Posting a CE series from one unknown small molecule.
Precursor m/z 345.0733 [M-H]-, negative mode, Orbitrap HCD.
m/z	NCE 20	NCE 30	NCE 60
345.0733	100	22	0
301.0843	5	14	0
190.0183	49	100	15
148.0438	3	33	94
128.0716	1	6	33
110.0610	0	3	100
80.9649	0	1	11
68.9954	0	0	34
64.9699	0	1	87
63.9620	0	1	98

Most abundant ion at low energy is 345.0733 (C11H16F3N2O5S-); at high energy it is 110.0610 (C6H8NO-).
Question: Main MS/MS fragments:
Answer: 301.0843 C10H16F3N2O3S-; 190.0183 C6H8NO4S-; 148.0438 C5H10NO2S-; 128.0716 C6H10NO2-; 110.0610 C6H8NO-; 68.9954 CF3-; 64.9699 HO2S-; 63.9620 O2S-
Question: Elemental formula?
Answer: C11H17F3N2O5S
Question: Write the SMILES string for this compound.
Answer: O=C(O)C1CCCN(S(=O)(=O)N2CCC(O)(C(F)(F)F)C2)C1
